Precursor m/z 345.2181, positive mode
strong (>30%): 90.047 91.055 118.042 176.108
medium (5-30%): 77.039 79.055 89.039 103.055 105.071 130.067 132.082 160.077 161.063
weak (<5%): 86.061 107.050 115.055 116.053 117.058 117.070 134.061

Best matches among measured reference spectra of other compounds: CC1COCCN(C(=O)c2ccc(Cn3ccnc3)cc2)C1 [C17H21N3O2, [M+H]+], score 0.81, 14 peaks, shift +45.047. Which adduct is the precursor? [M+H]+. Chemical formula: C20H28N2O3. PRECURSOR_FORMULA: C20H29N2O3+. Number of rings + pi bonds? 8. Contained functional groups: amide; secondary amine; benzene ring; morpholine. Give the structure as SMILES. O=C(c1ccc(CNC2CCOC23CCCC3)cc1)N1CCOCC1. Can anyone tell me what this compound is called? N-{[4-(morpholine-4-carbonyl)phenyl]methyl}-1-oxaspiro[4.4]nonan-4-amine. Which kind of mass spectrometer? Bruker timsTOF Pro 2. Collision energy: 60 eV. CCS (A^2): 195.7.
